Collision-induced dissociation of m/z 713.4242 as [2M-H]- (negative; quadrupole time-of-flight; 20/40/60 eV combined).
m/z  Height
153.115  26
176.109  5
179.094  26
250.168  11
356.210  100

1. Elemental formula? C19H27N5O2
2. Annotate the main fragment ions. 356.210 C19H26N5O2-, 179.094 C8H11N4O-, 153.115 C7H13N4-
3. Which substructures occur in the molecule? urea, benzene ring
4. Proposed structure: CC1(C)CN(C(=O)NCc2n[nH]c(C(C)(C)C)n2)Cc2ccccc2O1
5. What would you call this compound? N-[(5-tert-butyl-1H-1,2,4-triazol-3-yl)methyl]-2,2-dimethyl-2,3,4,5-tetrahydro-1,4-benzoxazepine-4-carboxamide
